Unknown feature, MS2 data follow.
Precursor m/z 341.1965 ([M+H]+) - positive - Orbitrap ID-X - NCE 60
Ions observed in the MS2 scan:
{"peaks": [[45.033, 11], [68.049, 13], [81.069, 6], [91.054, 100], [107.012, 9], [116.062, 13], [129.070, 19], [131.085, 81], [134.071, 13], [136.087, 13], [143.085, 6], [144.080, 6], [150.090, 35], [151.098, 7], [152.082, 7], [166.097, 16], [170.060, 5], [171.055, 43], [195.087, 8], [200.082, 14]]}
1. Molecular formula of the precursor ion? C19H25N4O2+
2. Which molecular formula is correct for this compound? C19H24N4O2
3. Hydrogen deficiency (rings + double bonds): 10
4. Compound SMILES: COCc1nc2n(n1)CCCC2NC(=O)C(c1ccccc1)C1CC1
